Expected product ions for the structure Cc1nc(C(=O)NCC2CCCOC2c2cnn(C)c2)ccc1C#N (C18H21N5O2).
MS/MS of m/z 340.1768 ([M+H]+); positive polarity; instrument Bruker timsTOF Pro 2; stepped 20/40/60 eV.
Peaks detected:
94.0659	8% = C6H8N+
95.0615	21% = C5H7N2+
97.0660	7% = C6H9O+
108.0812	9%
117.0458	23% = C7H5N2+
119.0621	6% = C7H7N2+
120.0710	7%
135.0922	67% = C8H11N2+
161.1082	16% = C10H13N2+
167.1187	26% = C9H15N2O+
174.0672	14% = C9H8N3O+
179.1188	100% = C10H15N2O+
